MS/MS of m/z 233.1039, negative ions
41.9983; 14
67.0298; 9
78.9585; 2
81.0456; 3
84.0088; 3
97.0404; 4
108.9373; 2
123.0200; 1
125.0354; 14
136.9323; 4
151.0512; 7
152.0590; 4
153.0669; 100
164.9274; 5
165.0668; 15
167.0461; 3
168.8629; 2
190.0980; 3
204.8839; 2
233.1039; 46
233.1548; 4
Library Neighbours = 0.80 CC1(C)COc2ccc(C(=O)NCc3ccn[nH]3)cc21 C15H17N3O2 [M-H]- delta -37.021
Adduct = [M-H]-
Formula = C11H14N4O2
Fragments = 165.0668 C8H9N2O2-; 153.0669 C7H9N2O2-; 125.0354 C5H5N2O2-; 67.0298 C3H3N2-; 41.9983 CNO-
Name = Cyclo(his-pro)
Smiles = O=C1NC(Cc2cnc[nH]2)C(=O)N2CCCC12
Instrument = Orbitrap ID-X, MSn scans merged into one pseudo-MS2
Collision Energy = merged NCE 20/30/40/60
